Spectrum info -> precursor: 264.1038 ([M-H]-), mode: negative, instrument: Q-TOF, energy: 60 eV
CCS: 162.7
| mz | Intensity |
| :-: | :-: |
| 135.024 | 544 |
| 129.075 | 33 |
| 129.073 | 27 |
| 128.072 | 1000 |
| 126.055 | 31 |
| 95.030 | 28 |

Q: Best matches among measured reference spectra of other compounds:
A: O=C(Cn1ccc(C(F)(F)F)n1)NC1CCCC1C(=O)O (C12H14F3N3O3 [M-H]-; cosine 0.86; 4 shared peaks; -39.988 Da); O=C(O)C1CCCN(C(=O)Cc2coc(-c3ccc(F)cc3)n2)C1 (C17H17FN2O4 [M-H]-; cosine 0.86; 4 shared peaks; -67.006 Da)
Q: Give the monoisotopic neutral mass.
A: 265.1114
Q: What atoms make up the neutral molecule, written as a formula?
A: C14H16FNO3
Q: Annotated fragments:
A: 128.072 C6H10NO2-, 126.055 C6H8NO2-
Q: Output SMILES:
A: O=C(O)C1CCCCN1C(=O)Cc1ccc(F)cc1
Q: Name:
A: (2R)-1-[2-(4-fluorophenyl)acetyl]piperidine-2-carboxylic acid
